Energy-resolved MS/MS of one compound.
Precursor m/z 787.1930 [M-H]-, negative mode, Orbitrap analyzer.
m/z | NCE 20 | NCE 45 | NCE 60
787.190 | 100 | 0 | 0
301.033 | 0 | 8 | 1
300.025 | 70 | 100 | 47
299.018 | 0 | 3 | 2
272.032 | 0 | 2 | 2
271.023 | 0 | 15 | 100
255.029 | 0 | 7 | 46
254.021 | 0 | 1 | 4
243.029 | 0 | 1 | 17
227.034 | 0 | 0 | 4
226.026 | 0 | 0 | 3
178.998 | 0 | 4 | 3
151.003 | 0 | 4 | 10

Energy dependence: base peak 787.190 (C33H39O22-) at low CE -> 271.023 (C14H7O6-) at high CE.
Q: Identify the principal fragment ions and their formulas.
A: 300.025 C15H8O7-, 271.023 C14H7O6-, 255.029 C14H7O5-
Q: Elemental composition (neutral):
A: C33H40O22
Q: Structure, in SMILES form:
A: O=c1c(OC2OC(CO)C(O)C(O)C2OC2OC(CO)C(O)C(O)C2OC2OC(CO)C(O)C(O)C2O)c(-c2ccc(O)c(O)c2)oc2cc(O)cc(O)c12
Q: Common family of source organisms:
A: Fabaceae
